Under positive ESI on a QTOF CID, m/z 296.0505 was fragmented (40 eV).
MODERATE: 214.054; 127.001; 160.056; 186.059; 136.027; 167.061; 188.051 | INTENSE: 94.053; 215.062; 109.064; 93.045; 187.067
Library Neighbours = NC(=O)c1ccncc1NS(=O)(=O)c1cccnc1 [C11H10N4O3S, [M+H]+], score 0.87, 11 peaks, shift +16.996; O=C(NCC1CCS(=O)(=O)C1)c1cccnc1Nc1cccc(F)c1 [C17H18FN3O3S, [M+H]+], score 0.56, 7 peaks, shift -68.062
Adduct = [M+H]+
Formula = C12H10FN3O3S
Precursor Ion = C12H11FN3O3S+
Groups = amide, sulfonamide, benzene ring, pyridine, aryl fluoride
Smiles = NC(=O)c1ccncc1NS(=O)(=O)c1ccc(F)cc1
Name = 3-(4-fluorobenzenesulfonamido)pyridine-4-carboxamide
